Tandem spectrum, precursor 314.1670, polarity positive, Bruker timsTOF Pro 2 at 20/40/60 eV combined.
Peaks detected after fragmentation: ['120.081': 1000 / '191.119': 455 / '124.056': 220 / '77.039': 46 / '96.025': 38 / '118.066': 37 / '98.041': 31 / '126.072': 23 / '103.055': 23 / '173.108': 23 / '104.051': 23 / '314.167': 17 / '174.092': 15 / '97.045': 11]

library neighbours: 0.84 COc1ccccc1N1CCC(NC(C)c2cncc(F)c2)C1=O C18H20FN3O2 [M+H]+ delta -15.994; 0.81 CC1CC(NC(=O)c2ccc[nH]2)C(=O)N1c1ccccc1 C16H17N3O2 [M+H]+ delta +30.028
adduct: [M+H]+
candidate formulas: C9H23N5O7 (-0.1 ppm), C18H20FN3O (+2.2 ppm), C18H23N3S (-4.9 ppm), C12H22F3N3O3 (-5.1 ppm); 27 CHNOPSFCl formulas within 10 ppm
formula: C18H20FN3O
fragments: 191.119 C11H15N2O+; 124.056 C7H7FN+; 118.066 C8H8N+; 98.041 C5H5FN+; 96.025 C5H3FN+
smiles: CC1CC(NC(C)c2cncc(F)c2)C(=O)N1c1ccccc1
